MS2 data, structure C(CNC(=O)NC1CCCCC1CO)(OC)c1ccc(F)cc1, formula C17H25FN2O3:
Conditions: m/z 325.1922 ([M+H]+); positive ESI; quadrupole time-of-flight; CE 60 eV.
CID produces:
{"mz": 118.066, "i": 999} / {"mz": 91.055, "i": 798} / {"mz": 138.072, "i": 595} C8H9FN+ / {"mz": 101.039, "i": 500} / {"mz": 121.045, "i": 478} C8H6F+ / {"mz": 95.086, "i": 457} C7H11+ / {"mz": 117.058, "i": 233} / {"mz": 109.046, "i": 221} C7H6F+ / {"mz": 67.055, "i": 105} C5H7+ / {"mz": 93.071, "i": 97} / {"mz": 75.024, "i": 62}
CCS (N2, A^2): 177.3
